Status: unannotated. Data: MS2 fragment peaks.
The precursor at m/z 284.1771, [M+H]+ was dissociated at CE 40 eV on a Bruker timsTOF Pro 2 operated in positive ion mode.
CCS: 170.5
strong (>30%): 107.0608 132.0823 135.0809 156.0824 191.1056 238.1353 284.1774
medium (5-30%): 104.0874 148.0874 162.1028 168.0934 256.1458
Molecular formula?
C14H22FN3O2
Functional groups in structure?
aniline nitrogen, morpholine, pyrimidine
In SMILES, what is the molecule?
CCOCc1nc(C)cc(N2CCOC(CCF)C2)n1
